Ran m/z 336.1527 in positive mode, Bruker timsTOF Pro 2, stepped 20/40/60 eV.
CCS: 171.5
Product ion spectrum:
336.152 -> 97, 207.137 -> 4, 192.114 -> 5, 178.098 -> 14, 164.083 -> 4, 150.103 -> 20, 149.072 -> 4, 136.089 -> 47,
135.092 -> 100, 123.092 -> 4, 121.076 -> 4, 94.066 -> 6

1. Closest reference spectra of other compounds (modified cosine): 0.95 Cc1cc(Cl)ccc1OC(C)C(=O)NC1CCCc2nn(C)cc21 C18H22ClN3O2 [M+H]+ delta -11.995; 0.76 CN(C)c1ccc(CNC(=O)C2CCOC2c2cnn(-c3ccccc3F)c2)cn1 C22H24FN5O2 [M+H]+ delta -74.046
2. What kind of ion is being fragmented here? [M+H]+
3. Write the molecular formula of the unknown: C17H19F2N3O2
4. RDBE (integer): 9
5. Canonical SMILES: CC(Oc1ccc(F)c(F)c1)C(=O)NC1CCCc2nn(C)cc21
6. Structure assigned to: 2-(3,4-difluorophenoxy)-N-(2-methyl-4,5,6,7-tetrahydro-2H-indazol-4-yl)propanamide
